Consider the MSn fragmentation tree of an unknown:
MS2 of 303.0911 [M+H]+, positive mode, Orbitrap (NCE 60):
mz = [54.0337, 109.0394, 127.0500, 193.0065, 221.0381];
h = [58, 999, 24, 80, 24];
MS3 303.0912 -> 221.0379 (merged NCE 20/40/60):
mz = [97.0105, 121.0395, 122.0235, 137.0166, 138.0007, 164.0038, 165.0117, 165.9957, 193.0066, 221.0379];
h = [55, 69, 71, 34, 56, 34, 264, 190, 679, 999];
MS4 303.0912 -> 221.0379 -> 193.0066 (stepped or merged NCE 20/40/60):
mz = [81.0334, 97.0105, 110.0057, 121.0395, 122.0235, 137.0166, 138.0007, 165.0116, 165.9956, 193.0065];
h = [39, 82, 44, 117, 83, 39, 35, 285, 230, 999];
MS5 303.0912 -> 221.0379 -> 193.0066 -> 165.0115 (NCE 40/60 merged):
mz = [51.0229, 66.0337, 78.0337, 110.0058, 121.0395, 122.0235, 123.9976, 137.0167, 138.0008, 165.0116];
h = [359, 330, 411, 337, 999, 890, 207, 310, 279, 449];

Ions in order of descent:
C14H15N4O2S+ -(C4H6N2)-> C10H9N2O2S+ -(C2H4)-> C8H5N2O2S+ -(CO)-> C7H5N2OS+
Formula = C14H14N4O2S
Smiles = CCOc1ccc2nc(NC(=O)c3ccnn3C)sc2c1
